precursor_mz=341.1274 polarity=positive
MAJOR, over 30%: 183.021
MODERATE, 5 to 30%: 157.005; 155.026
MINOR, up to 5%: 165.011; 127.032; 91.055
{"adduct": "[M+H]+", "candidate_formulas": "C8H19F3N4O7 (-1.4 ppm), C16H21ClN2O4 (+3.3 ppm), C14H20F4N2OS (-9.2 ppm); 72 CHNOPSFCl formulas within 10 ppm", "formula": "C16H21ClN2O4", "name": "1-[(8-chloro-2,3-dihydro-1,4-benzodioxin-6-yl)methyl]-2-(methoxymethyl)pyrrolidine-2-carboxamide", "smiles": "C1COc2c(Cl)cc(CN3CCCC3(COC)C(N)=O)cc2O1", "instrument": "Bruker timsTOF Pro 2", "collision_energy": "40 eV", "ccs": "180.8"}
